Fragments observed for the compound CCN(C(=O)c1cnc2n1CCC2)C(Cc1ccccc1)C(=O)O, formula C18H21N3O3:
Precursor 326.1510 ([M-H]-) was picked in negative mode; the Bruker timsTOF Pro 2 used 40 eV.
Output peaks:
107.0617 (100) [C6H7N2-]
91.0561 (58) [C7H7-]
103.0556 (14) [C8H7-]
178.0985 (10) [C9H12N3O-]
190.0999 (9) [C10H12N3O-]
147.0454 (5) [C9H7O2-]
254.1302 (5) [C15H16N3O-]
93.0459 (4) [C5H5N2-]
CCS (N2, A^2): 176.6
